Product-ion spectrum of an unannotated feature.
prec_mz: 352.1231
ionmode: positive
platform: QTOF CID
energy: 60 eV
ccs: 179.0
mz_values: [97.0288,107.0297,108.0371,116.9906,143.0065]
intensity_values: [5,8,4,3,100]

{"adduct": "[M+H]+", "formula": "C17H19ClFN3O2", "smiles": "Fc1c(Cl)cccc1CNCC1CCOC1c1nc(C2CC2)no1"}
